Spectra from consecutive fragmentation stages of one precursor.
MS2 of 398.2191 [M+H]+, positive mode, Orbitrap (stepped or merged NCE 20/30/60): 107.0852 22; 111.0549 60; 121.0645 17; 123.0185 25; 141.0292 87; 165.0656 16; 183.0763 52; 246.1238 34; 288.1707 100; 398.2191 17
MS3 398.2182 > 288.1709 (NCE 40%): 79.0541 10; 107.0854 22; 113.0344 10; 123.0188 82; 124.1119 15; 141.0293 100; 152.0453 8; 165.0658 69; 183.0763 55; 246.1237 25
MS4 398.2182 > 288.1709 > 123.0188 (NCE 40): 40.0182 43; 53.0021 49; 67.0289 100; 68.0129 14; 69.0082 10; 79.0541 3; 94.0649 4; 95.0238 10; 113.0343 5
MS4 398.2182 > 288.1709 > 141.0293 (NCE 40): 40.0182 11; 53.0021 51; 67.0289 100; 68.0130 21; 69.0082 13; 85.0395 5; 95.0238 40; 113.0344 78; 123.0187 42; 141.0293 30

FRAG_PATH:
C21H28N5O3+ -(C5H6N2O)-> C16H22N3O2+ -(C11H19N)-> C5H3N2O2+
{"formula": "C21H27N5O3", "smiles": "n1(C(C)C)nc(C(=O)N2CC3CCCC3(COc3ncc(C)cn3)C2)ccc1=O"}
